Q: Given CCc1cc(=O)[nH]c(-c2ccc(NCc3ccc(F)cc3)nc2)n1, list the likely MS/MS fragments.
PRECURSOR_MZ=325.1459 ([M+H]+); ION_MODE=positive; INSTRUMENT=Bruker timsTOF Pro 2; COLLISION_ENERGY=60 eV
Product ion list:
83.0292 (25)
89.0389 (3) C7H5+
109.0452 (100) C7H6F+
